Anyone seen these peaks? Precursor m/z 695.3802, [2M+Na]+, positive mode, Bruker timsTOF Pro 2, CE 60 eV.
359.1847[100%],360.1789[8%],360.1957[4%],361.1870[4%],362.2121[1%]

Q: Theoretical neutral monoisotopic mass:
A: 336.1950
Q: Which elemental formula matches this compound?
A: C20H24N4O
Q: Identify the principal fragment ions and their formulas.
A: 359.1847 C20H24N4NaO+
